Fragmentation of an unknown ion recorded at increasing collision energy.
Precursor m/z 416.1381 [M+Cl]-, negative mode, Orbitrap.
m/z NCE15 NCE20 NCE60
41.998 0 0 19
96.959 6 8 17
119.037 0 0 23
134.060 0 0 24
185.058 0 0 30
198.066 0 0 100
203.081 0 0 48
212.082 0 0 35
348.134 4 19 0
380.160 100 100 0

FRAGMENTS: 380.160 C21H22N3O4-, 348.134 C20H18N3O3-, 41.998 CNO-
FORMULA: C21H23N3O4
SMILES: O(C)C(=O)C(Cc1ccccc1)NC(=O)c1cc(C(C)C)nc2onc(C)c12
NAME: EiM08-20111
